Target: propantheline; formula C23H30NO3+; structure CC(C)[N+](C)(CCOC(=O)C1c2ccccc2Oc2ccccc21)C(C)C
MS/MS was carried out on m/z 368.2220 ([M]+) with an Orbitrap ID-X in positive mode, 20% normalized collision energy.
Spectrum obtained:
58.0651:39 100.1120:999 181.0651:396 223.1122:21 253.0862:92 326.1755:250 368.2222:513
